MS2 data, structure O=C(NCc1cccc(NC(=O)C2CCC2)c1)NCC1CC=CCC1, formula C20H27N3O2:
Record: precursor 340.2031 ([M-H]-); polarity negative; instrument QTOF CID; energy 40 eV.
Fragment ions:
    121.0774, 256 [C7H9N2-]
    147.0571, 76 [C8H7N2O-]
    175.0882, 1000 [C10H11N2O-]
    201.0666, 138 [C11H9N2O2-]
    203.1192, 937 [C12H15N2O-]
    229.0995, 217 [C13H13N2O2-]
    312.1687, 30
    340.2052, 30 [C20H26N3O2-]
Collision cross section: 185.0
